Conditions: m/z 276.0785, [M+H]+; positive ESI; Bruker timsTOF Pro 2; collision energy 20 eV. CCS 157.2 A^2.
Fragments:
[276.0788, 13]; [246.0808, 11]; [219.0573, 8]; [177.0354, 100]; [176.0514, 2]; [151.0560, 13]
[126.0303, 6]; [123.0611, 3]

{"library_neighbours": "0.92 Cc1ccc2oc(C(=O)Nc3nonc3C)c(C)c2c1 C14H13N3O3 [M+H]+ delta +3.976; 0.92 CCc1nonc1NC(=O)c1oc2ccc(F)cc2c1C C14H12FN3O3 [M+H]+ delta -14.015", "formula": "C13H10FN3O3", "fragments": "177.0354 C10H6FO2+; 151.0560 C9H8FO+; 126.0303 C4H4N3O2+; 123.0611 C8H8F+", "smiles": "Cc1nonc1NC(=O)c1oc2ccc(F)cc2c1C", "name": "5-fluoro-3-methyl-N-(4-methyl-1,2,5-oxadiazol-3-yl)-1-benzofuran-2-carboxamide"}
